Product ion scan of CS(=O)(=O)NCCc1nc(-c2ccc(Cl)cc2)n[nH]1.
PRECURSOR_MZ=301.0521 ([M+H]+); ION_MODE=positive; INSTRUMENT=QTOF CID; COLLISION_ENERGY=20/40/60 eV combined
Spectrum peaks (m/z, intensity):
{"peaks": [[111.0006, 5], [138.0118, 16], [153.0227, 4, "C5H5N4S+"], [192.0337, 4, "C9H7ClN3+"], [193.0414, 23], [206.0491, 31, "C10H9ClN3+"], [219.0438, 3, "C10H8ClN4+"], [220.0517, 10], [223.0757, 8, "C10H12ClN4+"], [301.0530, 100, "C11H14ClN4O2S+"]]}
CCS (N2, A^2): 165.5
